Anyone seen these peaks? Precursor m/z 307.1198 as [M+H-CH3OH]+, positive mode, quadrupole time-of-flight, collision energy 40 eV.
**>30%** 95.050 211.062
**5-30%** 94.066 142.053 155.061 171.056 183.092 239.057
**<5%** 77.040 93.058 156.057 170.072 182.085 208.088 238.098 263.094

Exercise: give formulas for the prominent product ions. 211.062 C11H7N4O+; 171.056 C10H7N2O+; 95.050 C6H7O+. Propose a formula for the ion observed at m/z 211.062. C11H7N4O+. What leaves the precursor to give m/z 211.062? C6H8O. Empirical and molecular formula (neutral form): C18H18N4O3. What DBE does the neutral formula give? 12. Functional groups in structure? methoxy, benzene ring, pyrimidine. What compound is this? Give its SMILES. COC(C)(c1nc(-c2ccc(Oc3ncccn3)cc2)no1)C1CC1.
